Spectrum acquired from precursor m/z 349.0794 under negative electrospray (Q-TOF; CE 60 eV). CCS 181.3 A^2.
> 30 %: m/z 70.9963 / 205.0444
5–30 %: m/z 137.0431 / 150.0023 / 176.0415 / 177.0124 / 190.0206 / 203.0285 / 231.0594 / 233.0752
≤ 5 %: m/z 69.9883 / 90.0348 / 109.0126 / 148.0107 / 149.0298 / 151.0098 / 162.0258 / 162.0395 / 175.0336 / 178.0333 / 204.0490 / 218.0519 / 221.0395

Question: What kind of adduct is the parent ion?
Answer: [M-H]-
Question: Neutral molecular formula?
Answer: C15H18N4O2S2
Question: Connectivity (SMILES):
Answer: CCNC(=O)c1c(NC(=O)c2snnc2C)sc2c1CCCC2
